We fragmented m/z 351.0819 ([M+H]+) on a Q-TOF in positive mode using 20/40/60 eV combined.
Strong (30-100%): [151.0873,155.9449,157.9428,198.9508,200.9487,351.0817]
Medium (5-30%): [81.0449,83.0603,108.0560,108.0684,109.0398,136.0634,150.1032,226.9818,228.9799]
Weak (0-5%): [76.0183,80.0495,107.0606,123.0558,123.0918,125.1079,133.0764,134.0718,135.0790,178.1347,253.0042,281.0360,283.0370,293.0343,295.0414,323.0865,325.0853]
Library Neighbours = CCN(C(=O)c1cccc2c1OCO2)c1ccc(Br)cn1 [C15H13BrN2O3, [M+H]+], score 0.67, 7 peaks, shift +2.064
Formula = C15H19BrN4O
Fragments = 226.9818 C8H8BrN2O+; 198.9508 C6H4BrN2O+; 155.9449 C5H3BrN+; 151.0873 C8H11N2O+; 150.1032 C8H12N3+
Rdbe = 8
Smiles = CCN(C(=O)c1cc(C(C)C)nn1C)c1ccc(Br)cn1
